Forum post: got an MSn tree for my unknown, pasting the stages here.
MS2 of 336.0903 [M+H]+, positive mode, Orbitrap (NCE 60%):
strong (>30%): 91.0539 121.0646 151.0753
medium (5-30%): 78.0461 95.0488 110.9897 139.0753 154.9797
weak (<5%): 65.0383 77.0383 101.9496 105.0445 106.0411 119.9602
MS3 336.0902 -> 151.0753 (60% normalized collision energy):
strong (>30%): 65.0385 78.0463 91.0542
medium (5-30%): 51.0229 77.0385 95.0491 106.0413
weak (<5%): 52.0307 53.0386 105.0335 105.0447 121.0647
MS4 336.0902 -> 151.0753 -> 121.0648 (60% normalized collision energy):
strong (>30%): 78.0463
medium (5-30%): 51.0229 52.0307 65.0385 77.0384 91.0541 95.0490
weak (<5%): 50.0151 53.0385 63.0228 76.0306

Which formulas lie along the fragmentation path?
C16H18NO5S+ -(C7H7NO3S)-> C9H11O2+ -(CH2O)-> C8H9O+
{"formula": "C16H17NO5S", "smiles": "COc1ccc(CN(C)C(=O)c2ccc(C(=O)O)s2)c(OC)c1", "name": "5-{[(2,4-dimethoxyphenyl)methyl](methyl)carbamoyl}thiophene-2-carboxylic acid"}
